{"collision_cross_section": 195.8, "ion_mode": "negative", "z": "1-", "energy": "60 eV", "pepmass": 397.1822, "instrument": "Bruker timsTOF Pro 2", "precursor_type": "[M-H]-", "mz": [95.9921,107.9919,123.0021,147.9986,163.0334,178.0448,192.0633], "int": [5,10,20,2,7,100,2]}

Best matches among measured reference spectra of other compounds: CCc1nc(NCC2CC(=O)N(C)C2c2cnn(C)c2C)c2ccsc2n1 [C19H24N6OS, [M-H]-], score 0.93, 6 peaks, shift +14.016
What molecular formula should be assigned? C20H26N6OS
SMILES: CCc1nc(NCC2CC(=O)N(C)C2c2c(C)nn(C)c2C)c2ccsc2n1
